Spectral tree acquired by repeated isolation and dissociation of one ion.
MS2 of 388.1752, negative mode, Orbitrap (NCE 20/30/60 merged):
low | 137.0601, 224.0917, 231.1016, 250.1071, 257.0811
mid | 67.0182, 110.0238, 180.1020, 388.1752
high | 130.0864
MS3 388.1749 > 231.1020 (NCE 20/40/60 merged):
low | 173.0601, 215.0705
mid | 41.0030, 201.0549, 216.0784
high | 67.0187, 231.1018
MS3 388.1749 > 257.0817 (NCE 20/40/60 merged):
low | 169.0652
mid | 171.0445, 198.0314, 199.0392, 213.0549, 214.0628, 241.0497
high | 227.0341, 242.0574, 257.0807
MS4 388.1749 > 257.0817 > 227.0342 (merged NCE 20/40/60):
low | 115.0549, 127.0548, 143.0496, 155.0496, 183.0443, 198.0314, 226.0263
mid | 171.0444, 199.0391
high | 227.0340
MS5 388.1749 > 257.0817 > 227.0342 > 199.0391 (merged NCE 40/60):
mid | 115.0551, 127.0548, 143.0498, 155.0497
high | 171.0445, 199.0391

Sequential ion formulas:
C21H26NO6- -(C7H11NO3)-> C14H15O3-
C21H26NO6- -(C6H13NO2)-> C15H13O4- -(C2H6)-> C13H7O4- -(CO)-> C12H7O3-
{"adduct": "[M-H]-", "formula": "C21H27NO6", "class": "Organic acids and derivatives > Carboxylic acids and derivatives > Amino acids, peptides, and analogues", "smiles": "c1(CCC(=O)NC(CC(C)C)C(=O)O)c(C)c2ccc(OC)c(C)c2oc1=O", "name": "EiM07-28543"}
